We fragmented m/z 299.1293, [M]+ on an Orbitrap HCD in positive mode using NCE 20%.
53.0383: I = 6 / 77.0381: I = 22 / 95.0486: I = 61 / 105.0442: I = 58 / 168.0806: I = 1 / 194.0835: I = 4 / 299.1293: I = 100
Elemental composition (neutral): C19H15N4+. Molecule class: Tetrazoles. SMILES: c1ccc(-c2nn(-c3ccccc3)[n+](-c3ccccc3)n2)cc1. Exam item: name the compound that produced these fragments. Triphenyltetrazolium.
